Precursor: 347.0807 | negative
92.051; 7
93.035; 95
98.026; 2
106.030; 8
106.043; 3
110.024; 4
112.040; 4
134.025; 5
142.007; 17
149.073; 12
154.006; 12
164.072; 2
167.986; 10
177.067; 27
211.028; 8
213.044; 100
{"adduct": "[M-H]-", "candidate_formulas": "C17H17ClN2O4 (+0.8 ppm), C10H14ClF5N6 (-2.5 ppm), C14H14FN6O2P (-5.8 ppm), C8H22ClN6O3PS (-5.9 ppm); 109 CHNOPSFCl formulas within 10 ppm", "formula": "C17H17ClN2O4", "fragments": "213.044 C9H10ClN2O2-; 177.067 C9H9N2O2-; 93.035 C6H5O-", "rdbe": "10", "smiles": "CC(NC(=O)COc1ccccc1)C(=O)Nc1ccc(O)c(Cl)c1", "instrument": "Bruker timsTOF Pro 2", "collision_energy": "40 eV", "ccs": "183.0"}
